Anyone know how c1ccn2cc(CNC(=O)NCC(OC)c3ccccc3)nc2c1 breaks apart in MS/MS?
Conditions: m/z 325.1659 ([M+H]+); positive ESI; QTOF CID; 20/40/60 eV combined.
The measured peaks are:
78.035 27
105.045 163
131.061 999 C8H7N2+
148.088 365 C8H10N3+
174.067 254 C9H8N3O+
293.140 23 C17H17N4O+
325.167 47 C18H21N4O2+
CCS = 179.6
